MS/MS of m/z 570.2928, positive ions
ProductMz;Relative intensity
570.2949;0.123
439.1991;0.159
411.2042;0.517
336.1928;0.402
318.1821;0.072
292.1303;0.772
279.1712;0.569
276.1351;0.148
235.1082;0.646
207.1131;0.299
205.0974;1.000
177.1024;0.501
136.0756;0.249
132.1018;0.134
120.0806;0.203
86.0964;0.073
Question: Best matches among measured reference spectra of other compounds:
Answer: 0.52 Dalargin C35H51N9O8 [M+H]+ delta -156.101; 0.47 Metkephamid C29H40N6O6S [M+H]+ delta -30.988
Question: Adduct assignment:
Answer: [M+H]+
Question: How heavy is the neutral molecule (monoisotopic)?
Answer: 569.2849
Question: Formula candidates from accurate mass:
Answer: C23H44ClF4N3O6 (+0.1 ppm), C26H48FNO7S2 (-0.2 ppm), C30H49ClNO3PS (-0.7 ppm), C29H39N5O7 (+1.0 ppm), C22H36F5N9O3 (-1.1 ppm); 157 CHNOPSFCl formulas within 5 ppm
Question: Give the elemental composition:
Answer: C29H39N5O7
Question: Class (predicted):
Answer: Amino acids, peptides, and analogues
Question: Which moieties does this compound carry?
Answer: carboxylic acid; amide; phenol; primary amine; benzene ring
Question: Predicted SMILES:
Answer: CC(C)CC(NC(=O)C(Cc1ccccc1)NC(=O)CNC(=O)C(C)NC(=O)C(N)Cc1ccc(O)cc1)C(=O)O
Question: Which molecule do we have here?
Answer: DADLE
Question: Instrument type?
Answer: Orbitrap ID-X
Question: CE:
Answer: NCE 20%
